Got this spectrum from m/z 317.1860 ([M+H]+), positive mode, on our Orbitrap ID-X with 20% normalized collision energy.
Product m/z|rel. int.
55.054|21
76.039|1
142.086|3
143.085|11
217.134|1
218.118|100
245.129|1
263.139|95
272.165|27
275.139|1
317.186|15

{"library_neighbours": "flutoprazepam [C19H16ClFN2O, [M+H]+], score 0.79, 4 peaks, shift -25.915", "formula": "C18H24N2O3", "fragments": "272.165 C17H22NO2+; 263.139 C14H19N2O3+; 218.118 C13H16NO2+; 143.085 C11H11+; 55.054 C4H7+", "groups": "amide, benzene ring, piperidine", "smiles": "NC(=O)C1(c2ccccc2)CCN(C(=O)COCC2CC2)CC1"}
